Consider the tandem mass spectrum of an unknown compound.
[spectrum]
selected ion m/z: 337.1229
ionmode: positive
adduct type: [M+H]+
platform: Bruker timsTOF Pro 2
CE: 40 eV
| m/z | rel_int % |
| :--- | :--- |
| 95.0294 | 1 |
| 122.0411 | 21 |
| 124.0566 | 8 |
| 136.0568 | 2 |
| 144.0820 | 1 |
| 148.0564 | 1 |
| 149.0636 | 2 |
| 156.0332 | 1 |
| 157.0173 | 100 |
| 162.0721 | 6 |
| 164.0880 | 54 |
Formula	C16H18ClFN4O
Smiles	Cc1c(Cl)c(C(=O)NC2CCN(c3ccccc3F)C2)nn1C
